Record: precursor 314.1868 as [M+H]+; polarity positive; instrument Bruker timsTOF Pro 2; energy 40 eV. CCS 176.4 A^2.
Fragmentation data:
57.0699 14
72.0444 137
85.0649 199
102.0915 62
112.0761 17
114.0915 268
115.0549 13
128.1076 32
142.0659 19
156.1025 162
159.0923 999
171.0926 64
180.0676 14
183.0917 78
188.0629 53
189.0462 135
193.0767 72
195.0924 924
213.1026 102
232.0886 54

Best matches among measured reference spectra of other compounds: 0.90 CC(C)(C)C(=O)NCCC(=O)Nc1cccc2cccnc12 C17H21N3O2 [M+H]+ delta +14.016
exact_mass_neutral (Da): 313.1790
Candidate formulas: C11H23N9S (-0.6 ppm), C18H23N3O2 (+1.6 ppm), C15H27ClF3N (+3.5 ppm), C10H27N5O4S (+3.7 ppm), C11H28N3O5P (+9.2 ppm); 26 CHNOPSFCl formulas within 10 ppm
Molecular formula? C18H23N3O2
Key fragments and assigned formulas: 213.1026 C13H13N2O+, 195.0924 C13H11N2+, 183.0917 C12H11N2+, 159.0923 C10H11N2+, 156.1025 C8H14NO2+, 114.0915 C6H12NO+, 85.0649 C5H9O+, 72.0444 C3H6NO+
Product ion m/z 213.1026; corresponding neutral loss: C5H11NO
Substructures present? amide, benzene ring, pyridine
Library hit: 2,2-dimethyl-N-{2-[(2-methylquinolin-8-yl)carbamoyl]ethyl}propanamide
Enter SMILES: Cc1ccc2cccc(NC(=O)CCNC(=O)C(C)(C)C)c2n1
